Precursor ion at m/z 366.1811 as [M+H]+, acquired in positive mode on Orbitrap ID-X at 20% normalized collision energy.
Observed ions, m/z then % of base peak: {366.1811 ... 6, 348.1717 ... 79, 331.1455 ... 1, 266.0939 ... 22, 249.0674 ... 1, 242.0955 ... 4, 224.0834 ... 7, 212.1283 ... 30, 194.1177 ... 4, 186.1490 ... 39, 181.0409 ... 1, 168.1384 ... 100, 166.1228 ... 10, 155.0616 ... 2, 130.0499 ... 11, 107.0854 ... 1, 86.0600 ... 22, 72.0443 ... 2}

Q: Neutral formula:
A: C18H24FN3O4
Q: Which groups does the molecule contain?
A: amide; alcohol; urea; benzene ring; morpholine; aryl fluoride
Q: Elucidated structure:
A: N(C(=O)N1CCOCC1C1CCCCC1O)c1ccc(F)c(C(N)=O)c1
